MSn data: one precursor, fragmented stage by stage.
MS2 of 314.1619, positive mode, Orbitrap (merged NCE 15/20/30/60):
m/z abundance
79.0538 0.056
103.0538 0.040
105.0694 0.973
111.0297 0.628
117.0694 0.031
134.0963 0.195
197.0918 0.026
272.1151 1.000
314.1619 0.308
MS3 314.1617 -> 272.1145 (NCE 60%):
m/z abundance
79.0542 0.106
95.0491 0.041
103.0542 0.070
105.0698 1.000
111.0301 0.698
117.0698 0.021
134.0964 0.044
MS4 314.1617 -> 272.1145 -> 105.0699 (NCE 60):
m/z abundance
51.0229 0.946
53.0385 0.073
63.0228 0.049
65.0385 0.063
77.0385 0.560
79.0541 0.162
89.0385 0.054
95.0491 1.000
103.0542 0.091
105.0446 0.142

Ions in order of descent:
C16H20N5O2+ -(C3H6)-> C13H14N5O2+ -(C5H5N5O2)-> C8H9+
1. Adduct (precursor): [M+H]+
2. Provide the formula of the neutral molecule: C16H19N5O2
3. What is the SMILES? CC(C)n1ncnc1N1C(=O)CN(CCc2ccccc2)C1=O
4. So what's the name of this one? 1-(2-phenylethyl)-3-[1-(propan-2-yl)-1H-1,2,4-triazol-5-yl]imidazolidine-2,4-dione
